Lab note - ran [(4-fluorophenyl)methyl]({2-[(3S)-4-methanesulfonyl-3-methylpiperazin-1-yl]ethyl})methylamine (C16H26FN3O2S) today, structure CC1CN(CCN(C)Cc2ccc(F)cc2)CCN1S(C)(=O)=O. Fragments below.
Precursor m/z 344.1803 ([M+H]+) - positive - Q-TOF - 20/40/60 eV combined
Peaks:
70.066 5 (C4H8N+) / 72.081 2 (C4H10N+) / 82.065 2 (C5H8N+) / 83.030 3 / 84.081 4 (C5H10N+) / 97.089 3 (C6H11N+) / 109.046 100 (C7H6F+) / 111.092 7 (C6H11N2+) / 125.108 4 (C7H13N2+) / 126.116 13 (C7H14N2+) / 166.103 44 (C10H13FN+) / 205.101 60 / 207.098 4 / 344.181 80 (C16H27FN3O2S+)
CCS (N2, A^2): 171.5
